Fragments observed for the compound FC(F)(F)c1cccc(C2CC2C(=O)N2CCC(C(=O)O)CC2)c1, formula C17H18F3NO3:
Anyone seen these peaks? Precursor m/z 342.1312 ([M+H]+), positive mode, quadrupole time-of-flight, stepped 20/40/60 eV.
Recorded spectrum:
Peak m/z,I,Annotation
84.081,101,C5H10N+
112.076,253,C6H10NO+
115.055,111,
116.063,133,
127.055,92,
130.087,742,C6H12NO2+
144.058,470,
145.048,178,
164.044,139,
165.052,360,
185.058,168,C10H8F3+
193.047,650,
195.043,445,
213.053,847,C11H8F3O+
223.049,122,
342.131,1000,C17H19F3NO3+
